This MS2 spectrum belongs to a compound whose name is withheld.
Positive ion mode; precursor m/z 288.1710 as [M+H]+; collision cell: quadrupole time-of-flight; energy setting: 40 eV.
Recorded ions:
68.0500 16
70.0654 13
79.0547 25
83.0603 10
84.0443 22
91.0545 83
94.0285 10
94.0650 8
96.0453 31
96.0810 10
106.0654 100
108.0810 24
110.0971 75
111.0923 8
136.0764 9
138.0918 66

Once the [M+H]+ adduct is accounted for, M = 288.1710 - 1.0073 = 287.1637 Da.
Got 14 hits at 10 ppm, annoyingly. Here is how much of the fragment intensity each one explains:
C16H21N3O2 +1.2 ppm, 100%
C13H22FN3O3 -2.8 ppm, 100%
C14H26NO3P -4.6 ppm, 97%
C9H18FN9O +6.6 ppm, 100%
Equal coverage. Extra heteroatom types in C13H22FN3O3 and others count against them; C16H21N3O2 stands (+1.2 ppm, RDBE 8).
What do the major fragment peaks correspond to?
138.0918 C8H12NO+, loss of C8H10N2O
110.0971 C7H12N+, loss of C9H10N2O2
106.0654 C7H8N+, loss of C9H14N2O2
96.0453 C5H6NO+, loss of C11H16N2O
91.0545 C7H7+, loss of C9H15N3O2; benzyl/tropylium
Fragment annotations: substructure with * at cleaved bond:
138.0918 *C1CC(=O)N(C2CC2C)C1
106.0654 *C(N)c1ccccc1
96.0453 *C(=O)N(*)C1CC1C
91.0545 *C(*)c1ccccc1
Record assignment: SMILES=CC1CC1N1CC(NC(=O)C(N)c2ccccc2)CC1=O; formula=C16H21N3O2
